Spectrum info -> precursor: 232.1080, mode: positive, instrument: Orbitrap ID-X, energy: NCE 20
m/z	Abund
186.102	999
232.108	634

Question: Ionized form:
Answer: [M+H]+
Question: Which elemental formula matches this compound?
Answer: C12H13N3O2
Question: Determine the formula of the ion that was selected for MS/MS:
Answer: C12H14N3O2+
Question: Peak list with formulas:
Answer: 186.102 C11H12N3+
Question: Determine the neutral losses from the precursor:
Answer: CH2O2 (formic acid (or H2O + CO)) to 186.102
Question: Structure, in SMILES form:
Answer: Cc1cnc2c(c1)c(C1CC1)nn2CC(=O)O
